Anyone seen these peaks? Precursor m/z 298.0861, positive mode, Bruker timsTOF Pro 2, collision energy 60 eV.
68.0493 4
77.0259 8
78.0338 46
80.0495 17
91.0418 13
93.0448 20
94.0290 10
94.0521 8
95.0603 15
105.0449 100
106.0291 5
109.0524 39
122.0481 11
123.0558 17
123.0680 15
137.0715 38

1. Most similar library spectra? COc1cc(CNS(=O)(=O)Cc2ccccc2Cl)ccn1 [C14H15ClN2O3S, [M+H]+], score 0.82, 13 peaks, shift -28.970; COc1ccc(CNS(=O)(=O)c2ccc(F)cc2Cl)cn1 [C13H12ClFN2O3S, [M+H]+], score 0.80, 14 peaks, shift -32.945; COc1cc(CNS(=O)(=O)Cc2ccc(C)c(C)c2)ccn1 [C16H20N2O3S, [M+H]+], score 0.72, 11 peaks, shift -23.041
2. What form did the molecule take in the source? [M+H]+
3. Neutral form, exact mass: 297.0783
4. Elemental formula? C12H15N3O4S
5. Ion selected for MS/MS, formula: C12H16N3O4S+
6. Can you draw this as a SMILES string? COc1cc(CNS(=O)(=O)c2c(C)noc2C)ccn1
